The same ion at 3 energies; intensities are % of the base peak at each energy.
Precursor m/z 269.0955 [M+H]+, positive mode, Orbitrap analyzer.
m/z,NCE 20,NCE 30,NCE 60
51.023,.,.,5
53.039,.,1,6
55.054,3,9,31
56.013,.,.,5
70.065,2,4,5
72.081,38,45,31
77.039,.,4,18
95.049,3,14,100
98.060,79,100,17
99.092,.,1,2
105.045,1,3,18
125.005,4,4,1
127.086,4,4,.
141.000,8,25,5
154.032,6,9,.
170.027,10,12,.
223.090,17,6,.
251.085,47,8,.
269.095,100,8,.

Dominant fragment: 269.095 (C12H17N2O3S+) at low energy, 95.049 (C6H7O+) at high energy.
Question: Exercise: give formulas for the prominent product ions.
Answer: 251.085 C12H15N2O2S+; 223.090 C11H15N2OS+; 170.027 C7H8NO2S+; 141.000 C6H5O2S+; 98.060 C5H8NO+; 95.049 C6H7O+; 77.039 C6H5+; 72.081 C4H10N+
Question: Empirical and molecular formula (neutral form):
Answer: C12H16N2O3S
Question: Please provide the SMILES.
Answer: O=C(CNS(=O)(=O)c1ccccc1)N1CCCC1
